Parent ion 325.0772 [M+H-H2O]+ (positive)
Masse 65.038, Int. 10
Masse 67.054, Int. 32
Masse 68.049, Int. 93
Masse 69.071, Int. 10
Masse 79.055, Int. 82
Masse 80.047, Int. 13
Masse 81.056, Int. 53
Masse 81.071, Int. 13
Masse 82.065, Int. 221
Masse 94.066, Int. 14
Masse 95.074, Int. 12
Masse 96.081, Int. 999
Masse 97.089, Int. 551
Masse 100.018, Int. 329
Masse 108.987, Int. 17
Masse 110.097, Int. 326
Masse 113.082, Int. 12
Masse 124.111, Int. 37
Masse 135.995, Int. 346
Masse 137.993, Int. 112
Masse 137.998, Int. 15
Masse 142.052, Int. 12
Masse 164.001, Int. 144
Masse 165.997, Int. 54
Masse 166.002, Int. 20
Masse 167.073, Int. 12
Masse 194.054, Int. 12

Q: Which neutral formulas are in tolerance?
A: C15H19ClN2O3S (0.0 ppm), C11H18O12 (+1.9 ppm), C12H20ClFN2O4S (-3.3 ppm), C17H20Cl2O3 (+4.5 ppm); 105 CHNOPSFCl formulas within 10 ppm
Q: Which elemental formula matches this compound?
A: C15H19ClN2O3S
Q: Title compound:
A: 4-chloro-2-{[2-(1-hydroxypropyl)piperidin-1-yl]sulfonyl}benzonitrile
Q: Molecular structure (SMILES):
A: CCC(O)C1CCCCN1S(=O)(=O)c1cc(Cl)ccc1C#N
Q: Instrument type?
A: Bruker timsTOF Pro 2
Q: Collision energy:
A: 60 eV
Q: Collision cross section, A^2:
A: 165.2
